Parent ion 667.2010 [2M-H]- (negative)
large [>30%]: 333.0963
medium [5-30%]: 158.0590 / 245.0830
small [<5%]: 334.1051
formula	C16H13F3N4O
precursor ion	C32H25F6N8O2-
instrument	Bruker timsTOF Pro 2
collision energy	20/40/60 eV combined
ccs	248.0
